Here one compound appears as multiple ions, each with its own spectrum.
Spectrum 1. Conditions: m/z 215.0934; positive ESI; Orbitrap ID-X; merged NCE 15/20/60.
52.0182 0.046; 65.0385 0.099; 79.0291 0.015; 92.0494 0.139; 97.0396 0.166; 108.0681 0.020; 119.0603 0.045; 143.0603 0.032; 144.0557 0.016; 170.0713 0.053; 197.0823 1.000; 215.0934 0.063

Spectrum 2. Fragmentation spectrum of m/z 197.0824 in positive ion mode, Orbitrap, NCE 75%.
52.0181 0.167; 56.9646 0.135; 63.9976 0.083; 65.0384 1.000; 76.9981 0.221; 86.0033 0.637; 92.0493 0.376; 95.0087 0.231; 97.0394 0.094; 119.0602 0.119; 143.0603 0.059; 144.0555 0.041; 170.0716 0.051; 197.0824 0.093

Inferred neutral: 214.0861 from 215.0934 as [M+H]+, 214.0857 from 197.0824 as [M+H-H2O]+
formula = C11H10N4O
fragments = from the [M+H-H2O]+ precursor, 170.0716 C10H8N3+, 119.0602 C7H7N2+, 92.0493 C6H6N+
name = BG45
smiles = Nc1ccccc1NC(=O)c1cnccn1
